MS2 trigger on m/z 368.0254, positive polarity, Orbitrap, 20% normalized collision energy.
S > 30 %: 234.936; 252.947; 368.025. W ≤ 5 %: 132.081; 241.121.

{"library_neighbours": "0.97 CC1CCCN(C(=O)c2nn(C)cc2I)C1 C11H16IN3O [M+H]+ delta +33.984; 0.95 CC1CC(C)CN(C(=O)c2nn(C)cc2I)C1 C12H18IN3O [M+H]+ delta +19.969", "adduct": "[M+H]+", "formula": "C14H14IN3O", "neutral_losses": "I (an iodine radical) to 241.121", "smiles": "CC1Cc2ccccc2N1C(=O)c1nn(C)cc1I"}
